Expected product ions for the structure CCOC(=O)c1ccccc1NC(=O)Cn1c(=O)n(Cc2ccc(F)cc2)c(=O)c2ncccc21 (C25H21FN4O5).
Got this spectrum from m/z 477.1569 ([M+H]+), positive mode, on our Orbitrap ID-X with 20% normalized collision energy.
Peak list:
W (≤ 5 %): 431.114. M (5–30 %): 109.045, 284.083. S (> 30 %): 312.078, 477.156.
